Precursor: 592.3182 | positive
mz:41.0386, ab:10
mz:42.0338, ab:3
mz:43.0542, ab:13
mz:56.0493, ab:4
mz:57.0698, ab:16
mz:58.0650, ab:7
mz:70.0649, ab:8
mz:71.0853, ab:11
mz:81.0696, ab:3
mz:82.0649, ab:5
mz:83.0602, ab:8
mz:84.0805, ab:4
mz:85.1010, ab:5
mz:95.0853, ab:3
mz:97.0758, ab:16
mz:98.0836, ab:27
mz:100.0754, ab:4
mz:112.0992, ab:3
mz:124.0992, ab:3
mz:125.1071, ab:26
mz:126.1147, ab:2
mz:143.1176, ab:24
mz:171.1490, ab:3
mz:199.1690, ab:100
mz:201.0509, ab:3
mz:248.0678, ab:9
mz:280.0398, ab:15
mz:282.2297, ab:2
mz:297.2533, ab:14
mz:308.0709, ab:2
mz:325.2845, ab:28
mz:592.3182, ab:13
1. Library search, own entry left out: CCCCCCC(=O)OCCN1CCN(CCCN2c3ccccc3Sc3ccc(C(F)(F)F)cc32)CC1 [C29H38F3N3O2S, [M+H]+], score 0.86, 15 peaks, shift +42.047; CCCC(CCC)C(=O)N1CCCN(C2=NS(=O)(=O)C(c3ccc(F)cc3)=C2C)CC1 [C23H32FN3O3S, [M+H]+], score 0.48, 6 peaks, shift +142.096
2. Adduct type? [M+H]+
3. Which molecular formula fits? C32H44F3N3O2S
4. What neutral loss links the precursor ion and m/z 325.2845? C13H8F3NS
5. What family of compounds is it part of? Organoheterocyclic compounds > Benzothiazines > Phenothiazines
6. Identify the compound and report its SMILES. CCCCCCCCCC(=O)OCCN1CCN(CCCN2c3ccccc3Sc3ccc(C(F)(F)F)cc32)CC1
7. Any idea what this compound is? Fluphenazine decanoate
8. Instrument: Orbitrap ID-X, MSn scans merged into one pseudo-MS2
9. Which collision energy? stepped or merged NCE 20/40/45/60
